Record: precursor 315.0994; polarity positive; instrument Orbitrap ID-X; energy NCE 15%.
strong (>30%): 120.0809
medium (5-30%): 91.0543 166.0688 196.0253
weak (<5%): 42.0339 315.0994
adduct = [M+H]+
formula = C17H18N2S2
name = Sulbentine
smiles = S=C1SCN(Cc2ccccc2)CN1Cc1ccccc1
